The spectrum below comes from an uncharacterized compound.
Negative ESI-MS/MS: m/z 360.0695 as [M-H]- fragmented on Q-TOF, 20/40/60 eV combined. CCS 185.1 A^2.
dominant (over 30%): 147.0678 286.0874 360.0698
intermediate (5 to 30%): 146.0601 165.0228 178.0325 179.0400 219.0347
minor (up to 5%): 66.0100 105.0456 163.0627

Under [M-H]-, neutral M equals 360.0695 + 1.0073 = 361.0768 Da.
Taking C16H16ClN5OS from the 114 candidates at 10 ppm (+1.0 ppm error, RDBE 11).
Observed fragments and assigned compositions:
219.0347 C9H7N4OS-, loss of C7H8ClN
179.0400 C7H7N4S-, loss of C9H8ClNO
178.0325 C9H8NOS-, loss of C7H7ClN4
147.0678 C7H7N4-, loss of C9H8ClNOS
146.0601 C9H8NO-, loss of C7H7ClN4S
We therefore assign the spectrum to Cc1cc(C)n2c(SCC(=O)Nc3ccc(C)c(Cl)c3)nnc2n1, a compound of formula C16H16ClN5OS.
